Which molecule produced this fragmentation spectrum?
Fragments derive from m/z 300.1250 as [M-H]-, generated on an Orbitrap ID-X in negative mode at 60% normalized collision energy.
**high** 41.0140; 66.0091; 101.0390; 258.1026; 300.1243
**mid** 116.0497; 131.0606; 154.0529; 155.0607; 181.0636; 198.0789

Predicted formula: C18H15N5. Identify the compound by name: N-(4-methylphenyl)-5-phenyl[1,2,4]triazolo[1,5-a]pyrimidin-7-amine. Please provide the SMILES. c1ccc(-c2cc(Nc3ccc(C)cc3)n3ncnc3n2)cc1.
